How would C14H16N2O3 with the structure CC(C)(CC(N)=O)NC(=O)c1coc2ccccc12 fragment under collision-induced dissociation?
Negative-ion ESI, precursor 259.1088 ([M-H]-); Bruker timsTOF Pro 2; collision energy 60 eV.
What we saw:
> 117.0352   100 C8H5O-
> 131.0495   11
> 133.0282   6
> 133.0665   3
